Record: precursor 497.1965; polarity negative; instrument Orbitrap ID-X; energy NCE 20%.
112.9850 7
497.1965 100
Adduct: [M-H]-
Candidate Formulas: C27H26F4N4O (-1.0 ppm), C32H26N4O2 (-3.6 ppm), C16H29ClF6N8O (-3.9 ppm); 163 CHNOPSFCl formulas within 5 ppm
Formula: C32H26N4O2
